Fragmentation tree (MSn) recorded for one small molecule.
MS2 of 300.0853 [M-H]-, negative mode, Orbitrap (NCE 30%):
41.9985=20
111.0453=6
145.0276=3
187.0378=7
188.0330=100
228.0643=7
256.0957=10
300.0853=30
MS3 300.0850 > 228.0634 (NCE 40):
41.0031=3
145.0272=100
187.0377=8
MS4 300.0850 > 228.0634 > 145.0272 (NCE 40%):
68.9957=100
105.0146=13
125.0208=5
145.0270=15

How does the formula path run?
C14H13F3NO3- -(FH5O3)-> C14H8F2N-
1. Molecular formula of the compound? C14H14F3NO3
2. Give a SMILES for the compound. O=C(O)CC1(NC(=O)c2cccc(C(F)(F)F)c2)CCC1
